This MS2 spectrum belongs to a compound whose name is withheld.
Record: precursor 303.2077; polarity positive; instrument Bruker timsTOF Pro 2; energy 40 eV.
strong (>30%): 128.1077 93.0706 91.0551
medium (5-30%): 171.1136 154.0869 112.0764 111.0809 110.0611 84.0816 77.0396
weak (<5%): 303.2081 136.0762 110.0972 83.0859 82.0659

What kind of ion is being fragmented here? [M+H]+
Top-ranked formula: C18H26N2O2
Any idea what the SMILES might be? CCC(Cc1ccccc1)NC(=O)N1C2CCC1CC(O)C2
Record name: 3-hydroxy-N-(1-phenylbutan-2-yl)-8-azabicyclo[3.2.1]octane-8-carboxamide
